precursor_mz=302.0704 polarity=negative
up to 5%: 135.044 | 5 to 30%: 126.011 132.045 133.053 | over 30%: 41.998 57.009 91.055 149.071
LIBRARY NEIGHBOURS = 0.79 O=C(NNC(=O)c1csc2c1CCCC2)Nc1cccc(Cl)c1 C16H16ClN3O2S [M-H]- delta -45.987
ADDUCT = [M-H]-
NEUTRAL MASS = 303.0775
FORMULA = C15H14ClN3O2
PRECURSOR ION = C15H13ClN3O2-
FRAGMENTS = 91.055 C7H7-; 57.009 CHN2O-; 41.998 CNO-
SMILES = O=C(Cc1ccccc1)NNC(=O)Nc1cccc(Cl)c1
NAME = N-(3-chlorophenyl)-2-(phenylacetyl)hydrazinecarboxamide
INSTRUMENT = Orbitrap ID-X
COLLISION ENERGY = 60% (normalized)
